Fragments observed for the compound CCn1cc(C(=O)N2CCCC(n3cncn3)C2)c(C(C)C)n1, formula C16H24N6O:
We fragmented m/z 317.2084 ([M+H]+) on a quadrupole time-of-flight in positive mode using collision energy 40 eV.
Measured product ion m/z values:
109.0402 = 3
109.0767 = 7 C6H9N2+
119.0611 = 5 C7H7N2+
137.0717 = 25 C7H9N2O+
137.1082 = 8 C8H13N2+
147.0928 = 6 C9H11N2+
165.1030 = 100 C9H13N2O+
